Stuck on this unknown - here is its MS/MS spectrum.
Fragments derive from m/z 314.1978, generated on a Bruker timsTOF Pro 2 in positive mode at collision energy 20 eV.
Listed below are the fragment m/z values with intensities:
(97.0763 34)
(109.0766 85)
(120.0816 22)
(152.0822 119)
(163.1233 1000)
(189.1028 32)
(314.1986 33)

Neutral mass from [M+H]+: 314.1978 - 1.0073 = 313.1905 Da.
Only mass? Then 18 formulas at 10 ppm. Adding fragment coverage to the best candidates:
C17H23N5O +0.8 ppm, 100%
C14H24FN5O2 -2.8 ppm, 97%
C15H28N3O2P -4.4 ppm, 97%
C16H28ClN3O -5.0 ppm, 97%
C14H27N5OS -9.9 ppm, 97%
Result: C17H23N5O (+0.8 ppm, RDBE 9). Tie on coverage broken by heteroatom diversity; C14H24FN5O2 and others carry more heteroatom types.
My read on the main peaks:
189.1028 C11H13N2O+, loss of C6H11N3
163.1233 C10H15N2+, loss of C7H9N3O
152.0822 C7H10N3O+, loss of C10H14N2
109.0766 C6H9N2+, loss of C11H15N3O
97.0763 C5H9N2+, loss of C12H15N3O
Candidate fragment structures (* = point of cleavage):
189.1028 *C(=O)N1CCN(c2ccccc2)CC1
163.1233 *N1CCN(c2ccccc2)CC1
152.0822 *C(=O)NCc1cc(C)nn1C
109.0766 *Cc1cc(C)nn1C
Structure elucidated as Cc1cc(CNC(=O)N2CCN(c3ccccc3)CC2)n(C)n1; its formula is C17H23N5O.
